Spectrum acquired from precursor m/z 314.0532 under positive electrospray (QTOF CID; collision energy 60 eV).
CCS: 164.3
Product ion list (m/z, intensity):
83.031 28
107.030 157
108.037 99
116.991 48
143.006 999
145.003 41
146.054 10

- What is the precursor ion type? [M+H]+
- MolecularFormula: C13H13ClFN3OS
- Identify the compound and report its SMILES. CCc1nnsc1C(=O)N(C)Cc1c(F)cccc1Cl
